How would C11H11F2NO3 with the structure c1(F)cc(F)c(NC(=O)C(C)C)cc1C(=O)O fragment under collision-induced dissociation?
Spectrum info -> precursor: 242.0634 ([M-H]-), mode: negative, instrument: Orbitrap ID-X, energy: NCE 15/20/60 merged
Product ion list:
strong (above 30% of base peak): 158.0609 198.0727. medium (5-30%): 87.0112 89.0030 107.0501 178.0667. weak (below 5%): 128.0313 136.0202.
